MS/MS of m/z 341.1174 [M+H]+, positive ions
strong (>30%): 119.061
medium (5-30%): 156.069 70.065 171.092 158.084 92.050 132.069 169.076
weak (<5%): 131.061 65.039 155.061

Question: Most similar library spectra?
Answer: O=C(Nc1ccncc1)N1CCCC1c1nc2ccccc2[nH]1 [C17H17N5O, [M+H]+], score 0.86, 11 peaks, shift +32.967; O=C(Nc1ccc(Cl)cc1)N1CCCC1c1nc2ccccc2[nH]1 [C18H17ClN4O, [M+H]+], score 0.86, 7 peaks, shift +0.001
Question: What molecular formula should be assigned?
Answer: C18H17ClN4O
Question: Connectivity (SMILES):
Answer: O=C(Nc1cccc(Cl)c1)N1CCCC1c1nc2ccccc2[nH]1
Question: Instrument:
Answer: Bruker timsTOF Pro 2
Question: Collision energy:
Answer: 60 eV
Question: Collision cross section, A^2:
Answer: 185.9
